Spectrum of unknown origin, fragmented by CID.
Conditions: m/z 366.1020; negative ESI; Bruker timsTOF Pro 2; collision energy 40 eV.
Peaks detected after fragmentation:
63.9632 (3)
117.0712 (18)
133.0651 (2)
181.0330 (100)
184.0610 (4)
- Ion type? [M-H]-
- What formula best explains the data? C17H21NO6S
- SMILES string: O=C(O)C1CN(C(=O)CCS(=O)(=O)c2ccc3c(c2)CCC3)CCO1
